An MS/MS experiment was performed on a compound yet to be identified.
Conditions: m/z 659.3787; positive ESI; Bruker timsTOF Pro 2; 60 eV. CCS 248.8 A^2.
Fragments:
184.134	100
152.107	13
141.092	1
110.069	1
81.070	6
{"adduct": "[2M+H]+", "neutral_mass": "329.1852", "precursor_ion": "C34H47N10O4+", "fragments": "184.134 C10H18NO2+; 152.107 C9H14NO+; 81.070 C6H9+", "formula": "C17H23N5O2", "rdbe": "9", "groups": "ester; methoxy; secondary amine; benzene ring", "smiles": "COC(=O)C1CCC(NC(C)c2nnnn2-c2ccccc2)CC1"}
